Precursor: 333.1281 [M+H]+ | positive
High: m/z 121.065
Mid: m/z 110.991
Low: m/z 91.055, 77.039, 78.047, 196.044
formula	C17H20N2O3S
fragments	121.065 C8H9O+, 110.991 C5H3OS+, 91.055 C7H7+, 77.039 C6H5+
groups	amide; methoxy; benzene ring; thiophene
smiles	c1ccsc1C(=O)NCCCC(=O)NCc1ccc(OC)cc1
name	N-[(4-methoxyphenyl)methyl]-4-[(thiophen-2-yl)formamido]butanamide
instrument	Bruker timsTOF Pro 2
collision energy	stepped 20/40/60 eV
